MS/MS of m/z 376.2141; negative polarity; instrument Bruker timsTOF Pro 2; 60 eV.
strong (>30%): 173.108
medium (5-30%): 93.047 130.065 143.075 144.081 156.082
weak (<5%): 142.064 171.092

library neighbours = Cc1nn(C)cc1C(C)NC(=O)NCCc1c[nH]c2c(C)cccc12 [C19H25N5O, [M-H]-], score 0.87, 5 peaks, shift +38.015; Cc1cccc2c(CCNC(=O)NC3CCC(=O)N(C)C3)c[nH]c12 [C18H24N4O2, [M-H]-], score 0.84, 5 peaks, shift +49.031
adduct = [M-H]-
formula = C22H27N5O
smiles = Cc1cccc2[nH]cc(CCNC(=O)NC3CCN(c4ccccn4)CC3)c12
